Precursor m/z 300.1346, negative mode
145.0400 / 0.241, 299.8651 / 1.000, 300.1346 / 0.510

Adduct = [M-H]-
Formula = C16H19N3O3
Fragments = 145.0400 C8H5N2O-
Class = Diazanaphthalenes
Np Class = Alkaloids > Anthranilic acid alkaloids > Quinazoline alkaloids
Smiles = O=C(CC1NCCCC1O)Cn1cnc2ccccc2c1=O
Name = Febrifugine
Main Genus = Hydrangea
Instrument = Orbitrap ID-X
Collision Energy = 20% (normalized)
